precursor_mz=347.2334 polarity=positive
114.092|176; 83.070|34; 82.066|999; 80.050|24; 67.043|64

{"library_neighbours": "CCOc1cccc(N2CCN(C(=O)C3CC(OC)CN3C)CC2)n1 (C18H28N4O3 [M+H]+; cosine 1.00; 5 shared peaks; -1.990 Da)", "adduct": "[M+H]+", "formula": "C20H30N2O3", "rdbe": "7", "smiles": "COC1CC(C(=O)N2CCC(O)(Cc3cccc(C)c3)CC2)N(C)C1", "instrument": "Bruker timsTOF Pro 2", "collision_energy": "60 eV", "ccs": "189.3"}
